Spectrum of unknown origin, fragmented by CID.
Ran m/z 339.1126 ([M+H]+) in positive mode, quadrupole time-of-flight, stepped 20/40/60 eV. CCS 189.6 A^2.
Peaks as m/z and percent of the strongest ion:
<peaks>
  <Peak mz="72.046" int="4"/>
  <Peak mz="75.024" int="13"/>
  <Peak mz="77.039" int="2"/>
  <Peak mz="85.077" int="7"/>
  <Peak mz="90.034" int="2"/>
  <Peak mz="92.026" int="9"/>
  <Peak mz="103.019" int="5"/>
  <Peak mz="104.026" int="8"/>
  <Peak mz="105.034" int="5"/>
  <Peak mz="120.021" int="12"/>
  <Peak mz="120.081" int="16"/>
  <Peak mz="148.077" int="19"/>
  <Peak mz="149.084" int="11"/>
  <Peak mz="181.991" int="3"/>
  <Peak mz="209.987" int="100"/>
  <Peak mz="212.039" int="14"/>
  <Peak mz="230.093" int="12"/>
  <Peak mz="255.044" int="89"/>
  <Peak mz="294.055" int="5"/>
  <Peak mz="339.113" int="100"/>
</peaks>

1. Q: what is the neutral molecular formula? C14H18N4O4S
2. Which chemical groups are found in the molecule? amide; aniline nitrogen; sulfonamide; benzene ring
3. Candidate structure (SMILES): c1(CCC)nnc(NS(=O)(=O)c2ccc(C(=O)N(C)C)cc2)o1
